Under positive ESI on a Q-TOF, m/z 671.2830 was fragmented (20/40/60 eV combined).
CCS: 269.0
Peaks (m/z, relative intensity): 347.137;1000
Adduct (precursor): [2M+Na]+. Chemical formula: C19H20N2O3. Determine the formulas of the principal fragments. 347.137 C19H20N2NaO3+.
